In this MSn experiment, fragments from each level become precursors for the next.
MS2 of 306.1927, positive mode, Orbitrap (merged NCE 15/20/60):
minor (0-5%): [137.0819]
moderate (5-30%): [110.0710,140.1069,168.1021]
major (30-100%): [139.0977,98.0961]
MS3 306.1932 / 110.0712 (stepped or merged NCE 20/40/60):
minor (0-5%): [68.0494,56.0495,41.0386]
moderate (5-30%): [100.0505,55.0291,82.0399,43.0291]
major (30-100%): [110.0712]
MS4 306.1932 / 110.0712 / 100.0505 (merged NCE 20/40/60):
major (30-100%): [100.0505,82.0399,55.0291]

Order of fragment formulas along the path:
C15H24N5O2+, minus C10H16N2O2 gives C5H8N3+
Ionization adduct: [M+H]+
Q: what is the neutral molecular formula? C15H23N5O2
Candidate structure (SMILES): CC(=O)NC1(C(=O)N2CCC(c3ncn[nH]3)C2)CCCCC1
